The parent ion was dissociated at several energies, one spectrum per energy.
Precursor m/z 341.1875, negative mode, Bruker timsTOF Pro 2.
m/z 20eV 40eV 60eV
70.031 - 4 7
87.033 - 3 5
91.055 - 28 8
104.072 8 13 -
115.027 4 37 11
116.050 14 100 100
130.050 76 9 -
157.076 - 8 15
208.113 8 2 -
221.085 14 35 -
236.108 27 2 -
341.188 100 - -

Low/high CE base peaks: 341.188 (C20H25N2O3-) / 116.050 (C8H6N-).
{"adduct": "[M-H]-", "formula": "C20H26N2O3", "smiles": "COCC(O)CNC(=O)NC(c1ccccc1C)c1ccccc1C"}
